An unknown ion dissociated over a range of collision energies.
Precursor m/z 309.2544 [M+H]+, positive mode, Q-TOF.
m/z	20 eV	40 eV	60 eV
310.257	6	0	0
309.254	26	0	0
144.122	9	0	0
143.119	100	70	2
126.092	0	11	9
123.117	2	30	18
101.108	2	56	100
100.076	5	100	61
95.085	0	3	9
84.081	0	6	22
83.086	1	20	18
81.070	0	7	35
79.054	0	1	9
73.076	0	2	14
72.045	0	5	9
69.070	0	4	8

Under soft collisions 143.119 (C7H15N2O+) leads; under hard collisions 101.108 (C5H13N2+) leads.
{"fragments": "143.119 C7H15N2O+; 126.092 C7H12NO+; 123.117 C9H15+; 101.108 C5H13N2+; 100.076 C5H10NO+; 84.081 C5H10N+; 83.086 C6H11+; 81.070 C6H9+", "formula": "C18H32N2O2", "smiles": "CC(=O)N1CCCN(C(=O)CC2CC(C)CC(C)(C)C2)CC1", "name": "1-(4-acetyl-1,4-diazepan-1-yl)-2-(3,3,5-trimethylcyclohexyl)ethan-1-one"}
